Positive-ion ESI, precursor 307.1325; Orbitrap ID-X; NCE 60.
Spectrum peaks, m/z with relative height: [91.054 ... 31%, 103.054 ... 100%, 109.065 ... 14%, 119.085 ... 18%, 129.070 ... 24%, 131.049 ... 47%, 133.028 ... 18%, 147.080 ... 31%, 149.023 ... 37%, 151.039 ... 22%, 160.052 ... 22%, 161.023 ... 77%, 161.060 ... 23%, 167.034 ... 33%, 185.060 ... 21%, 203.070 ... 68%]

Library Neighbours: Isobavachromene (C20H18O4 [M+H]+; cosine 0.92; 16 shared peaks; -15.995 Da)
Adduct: [M+H]+
Neutral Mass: 306.1256
Candidate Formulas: C20H18O3 (-1.2 ppm), C12H20ClFN4O2 (-2.2 ppm), C14H19N4O2P (+2.2 ppm), C7H17F3N6O4 (-3.6 ppm); 21 CHNOPSFCl formulas within 5 ppm
Formula: C20H18O3
Diagnostic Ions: 91.054 = benzyl/tropylium
Rdbe: 12
Class: Phenylpropanoids and polyketides > Linear 1,3-diarylpropanoids > Chalcones and dihydrochalcones
Np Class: Shikimates and Phenylpropanoids; Flavonoids
Smiles: CC1(C)C=Cc2c(ccc(C(=O)C=Cc3ccccc3)c2O)O1
Name: lonchocarpin
Main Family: Fabaceae
